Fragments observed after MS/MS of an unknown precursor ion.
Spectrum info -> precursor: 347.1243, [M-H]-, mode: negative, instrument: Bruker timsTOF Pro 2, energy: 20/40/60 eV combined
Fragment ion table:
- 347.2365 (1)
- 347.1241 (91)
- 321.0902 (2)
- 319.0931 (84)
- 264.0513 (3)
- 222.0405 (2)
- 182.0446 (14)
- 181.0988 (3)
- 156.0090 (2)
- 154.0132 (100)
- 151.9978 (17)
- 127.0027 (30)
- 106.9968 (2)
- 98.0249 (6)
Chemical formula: C18H21FN2O2S
Which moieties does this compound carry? amide; lactam; thioether; benzene ring; aryl fluoride
Elucidated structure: O=C(NC1CCSc2c(F)cccc21)C1CC(=O)N(CC2CC2)C1
